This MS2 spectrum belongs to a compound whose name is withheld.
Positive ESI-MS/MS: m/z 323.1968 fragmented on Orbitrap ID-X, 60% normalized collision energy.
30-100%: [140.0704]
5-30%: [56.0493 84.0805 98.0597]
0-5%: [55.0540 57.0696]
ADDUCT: [M+H]+
NEUTRAL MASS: 322.1893
PRECURSOR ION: C17H27N2O4+
FRAGMENTS: 140.0704 C7H10NO2+; 98.0597 C5H8NO+; 84.0805 C5H10N+; 57.0696 C4H9+; 56.0493 C3H6N+
DIAGNOSTIC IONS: 84.0805 = tetrahydropyridinium (piperidine type), 57.0696 = butyl cation
FORMULA: C17H26N2O4
RDBE: 6
GROUPS: carbamate, pyridine, piperidine
SMILES: Cc1cc(OC2CCN(C(=O)OC(C)(C)C)CC2)cc(=O)n1C
